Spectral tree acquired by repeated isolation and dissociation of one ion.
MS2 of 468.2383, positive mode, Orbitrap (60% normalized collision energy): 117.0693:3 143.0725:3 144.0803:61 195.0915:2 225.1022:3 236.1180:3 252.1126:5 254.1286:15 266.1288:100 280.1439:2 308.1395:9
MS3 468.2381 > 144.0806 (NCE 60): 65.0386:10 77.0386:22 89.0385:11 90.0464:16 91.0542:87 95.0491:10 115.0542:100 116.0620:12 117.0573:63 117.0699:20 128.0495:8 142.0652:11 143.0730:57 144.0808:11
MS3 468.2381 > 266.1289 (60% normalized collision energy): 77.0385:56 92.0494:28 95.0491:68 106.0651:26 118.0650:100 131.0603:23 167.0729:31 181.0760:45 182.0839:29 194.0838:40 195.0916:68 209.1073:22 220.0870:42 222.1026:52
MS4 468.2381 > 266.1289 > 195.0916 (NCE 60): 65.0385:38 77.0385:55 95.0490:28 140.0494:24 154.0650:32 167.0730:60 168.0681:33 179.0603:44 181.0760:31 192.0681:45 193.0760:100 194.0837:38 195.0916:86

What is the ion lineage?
C28H30N5O2+ -(C18H20N4O2)-> C10H10N+
C28H30N5O2+ -(C12H14N2O)-> C16H16N3O+ -(C3H5NO)-> C13H11N2+
What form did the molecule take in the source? [M+H]+. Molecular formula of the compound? C28H29N5O2. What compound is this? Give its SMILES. c1cccc(-n2nc(C)c3c(C)c(CCC(=O)NCCc4c[nH]c5ccccc45)c(OC)nc32)c1. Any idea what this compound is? N-[2-(1H-INDOL-3-YL)ETHYL]-3-{6-METHOXY-3,4-DIMETHYL-1-PHENYL-1H-PYRAZOLO[3,4-B]PYRIDIN-5-YL}PROPANAMIDE.
